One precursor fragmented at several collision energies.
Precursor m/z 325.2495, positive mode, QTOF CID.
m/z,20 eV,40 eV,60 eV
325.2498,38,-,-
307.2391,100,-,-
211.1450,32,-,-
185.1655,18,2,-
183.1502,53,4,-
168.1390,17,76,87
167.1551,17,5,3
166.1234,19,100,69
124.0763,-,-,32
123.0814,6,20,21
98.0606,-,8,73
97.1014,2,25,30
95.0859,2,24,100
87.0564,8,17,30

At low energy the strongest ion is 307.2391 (C18H31N2O2+), but at high energy 95.0859 (C7H11+) outgrows it.
1. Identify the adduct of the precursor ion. [M+H]+
2. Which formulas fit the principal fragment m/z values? 307.2391 C18H31N2O2+, 211.1450 C11H19N2O2+, 185.1655 C10H21N2O+, 183.1502 C10H19N2O+, 168.1390 C10H18NO+, 167.1551 C10H19N2+, 166.1234 C10H16NO+, 124.0763 C7H10NO+
3. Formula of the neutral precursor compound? C18H32N2O3
4. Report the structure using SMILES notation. CC1CCC(O)(C(=O)NCCNC(=O)CC2CCCCC2)CC1
